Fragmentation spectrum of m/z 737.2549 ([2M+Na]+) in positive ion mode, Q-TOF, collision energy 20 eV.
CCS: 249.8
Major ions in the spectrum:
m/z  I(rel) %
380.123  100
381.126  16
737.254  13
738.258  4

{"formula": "C18H19N3O5", "fragments": "380.123 C18H19N3NaO5+"}
